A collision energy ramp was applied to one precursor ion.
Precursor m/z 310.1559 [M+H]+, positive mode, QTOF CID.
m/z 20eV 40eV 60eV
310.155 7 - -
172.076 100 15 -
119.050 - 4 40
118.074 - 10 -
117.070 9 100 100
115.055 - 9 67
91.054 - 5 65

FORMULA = C18H19N3O2
SMILES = Cc1ccc(-c2cnc(Cn3ncc4c3CC(O)CC4)o2)cc1
